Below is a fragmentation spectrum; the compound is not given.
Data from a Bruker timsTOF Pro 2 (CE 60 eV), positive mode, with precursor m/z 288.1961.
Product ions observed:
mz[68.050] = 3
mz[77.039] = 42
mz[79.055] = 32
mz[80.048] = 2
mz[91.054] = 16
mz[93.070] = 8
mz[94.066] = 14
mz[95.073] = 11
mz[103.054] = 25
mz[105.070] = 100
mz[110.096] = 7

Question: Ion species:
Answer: [M+H-H2O]+
Question: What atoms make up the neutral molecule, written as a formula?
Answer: C18H27NO3
Question: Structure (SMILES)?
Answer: CCOC1CC(O)(CNC(=O)C(C)c2ccccc2)C1(C)C
